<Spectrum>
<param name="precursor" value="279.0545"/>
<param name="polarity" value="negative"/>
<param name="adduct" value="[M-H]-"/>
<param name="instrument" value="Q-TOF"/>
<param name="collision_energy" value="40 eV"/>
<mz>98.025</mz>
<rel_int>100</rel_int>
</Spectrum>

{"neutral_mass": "280.0615", "candidate_formulas": "C6H12F4N4O2S (+0.2 ppm), C13H13ClN2O3 (+1.1 ppm), C12H13N2O4P (+1.7 ppm), C10H14ClFN2O4 (-3.0 ppm), C9H11F3N4OS (+4.3 ppm); 43 CHNOPSFCl formulas within 10 ppm", "formula": "C13H13ClN2O3", "fragments": "98.025 C4H4NO2-", "name": "N-(4-chlorophenyl)-3-(2,5-dioxopyrrolidin-1-yl)propanamide", "smiles": "O=C(CCN1C(=O)CCC1=O)Nc1ccc(Cl)cc1"}
